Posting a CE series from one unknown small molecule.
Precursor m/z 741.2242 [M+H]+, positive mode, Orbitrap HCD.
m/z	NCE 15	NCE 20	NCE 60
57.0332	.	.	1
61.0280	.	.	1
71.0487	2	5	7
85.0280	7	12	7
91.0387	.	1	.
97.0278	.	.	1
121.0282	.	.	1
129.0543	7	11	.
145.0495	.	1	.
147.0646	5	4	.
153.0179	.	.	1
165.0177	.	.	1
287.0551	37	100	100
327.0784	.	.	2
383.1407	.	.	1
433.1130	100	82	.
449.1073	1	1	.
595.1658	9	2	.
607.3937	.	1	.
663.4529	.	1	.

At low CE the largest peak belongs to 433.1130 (C21H21O10+); by high CE, 287.0551 (C15H11O6+) is largest.
1. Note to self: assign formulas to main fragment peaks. 433.1130 C21H21O10+; 287.0551 C15H11O6+; 129.0543 C6H9O3+; 85.0280 C4H5O2+
2. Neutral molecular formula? C33H40O19
3. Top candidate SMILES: CC1OC(OCC2OC(Oc3c(-c4ccc(O)cc4)oc4cc(OC5OC(C)C(O)C(O)C5O)cc(O)c4c3=O)C(O)C(O)C2O)C(O)C(O)C1O
4. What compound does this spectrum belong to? Robinin
